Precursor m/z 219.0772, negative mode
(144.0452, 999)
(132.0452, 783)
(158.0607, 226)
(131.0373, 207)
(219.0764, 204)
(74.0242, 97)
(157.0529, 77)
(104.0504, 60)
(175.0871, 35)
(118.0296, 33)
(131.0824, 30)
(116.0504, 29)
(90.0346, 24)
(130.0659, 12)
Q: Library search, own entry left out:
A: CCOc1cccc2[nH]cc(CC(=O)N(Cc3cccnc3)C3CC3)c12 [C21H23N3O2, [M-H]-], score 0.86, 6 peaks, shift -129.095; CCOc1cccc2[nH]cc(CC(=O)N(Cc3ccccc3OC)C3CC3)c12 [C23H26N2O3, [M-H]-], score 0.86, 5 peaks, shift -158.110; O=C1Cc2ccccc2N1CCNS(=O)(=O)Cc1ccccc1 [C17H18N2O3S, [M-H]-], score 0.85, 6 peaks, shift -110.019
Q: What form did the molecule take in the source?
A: [M-H]-
Q: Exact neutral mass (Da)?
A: 220.0848
Q: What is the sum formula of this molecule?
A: C11H12N2O3
Q: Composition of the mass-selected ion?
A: C11H11N2O3-
Q: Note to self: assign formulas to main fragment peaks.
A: 175.0871 C10H11N2O-, 158.0607 C10H8NO-, 157.0529 C10H7NO-, 144.0452 C9H6NO-, 132.0452 C8H6NO-, 131.0373 C8H5NO-, 104.0504 C7H6N-, 74.0242 C2H4NO2-
Q: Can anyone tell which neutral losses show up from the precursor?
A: CO2 (carbon dioxide) to 175.0871; C2H5NO2 (glycine) to 144.0452
Q: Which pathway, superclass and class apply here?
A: Amino acids and Peptides; Small peptides; Aminoacids
Q: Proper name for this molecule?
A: 5-hydroxy-L-tryptophan
Q: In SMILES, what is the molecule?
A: NC(Cc1c[nH]c2ccc(O)cc12)C(=O)O
Q: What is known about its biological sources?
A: Homo sapiens
Q: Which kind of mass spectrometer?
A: Orbitrap ID-X, MSn scans merged into one pseudo-MS2
Q: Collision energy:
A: stepped or merged NCE 20/30/40/60
